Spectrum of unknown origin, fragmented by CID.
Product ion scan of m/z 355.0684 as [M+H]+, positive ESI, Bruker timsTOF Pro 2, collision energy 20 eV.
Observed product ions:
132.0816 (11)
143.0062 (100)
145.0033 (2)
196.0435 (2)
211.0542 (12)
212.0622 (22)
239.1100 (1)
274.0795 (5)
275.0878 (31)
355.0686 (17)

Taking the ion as [M+H]+, the neutral mass is 355.0684 - 1.0073 = 354.0611 Da.
formula_candidates=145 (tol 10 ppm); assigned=C16H16ClFN2O2S; error=+1.7 ppm; rdbe=9
Main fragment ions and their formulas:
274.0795 C16H14ClFN+, loss of H3NO2S
211.0542 C9H11N2O2S+, loss of C7H6ClF
143.0062 C7H5ClF+, loss of C9H12N2O2S
Substructure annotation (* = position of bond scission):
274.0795 *c1ccc2c(c1)N(Cc1ccc(Cl)c(F)c1)CCC2
211.0542 *N1CCCc2ccc(S(N)(=O)=O)cc21
143.0062 *Cc1ccc(Cl)c(F)c1
The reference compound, NS(=O)(=O)c1ccc2c(c1)N(Cc1ccc(Cl)c(F)c1)CCC2, has the formula C16H16ClFN2O2S.
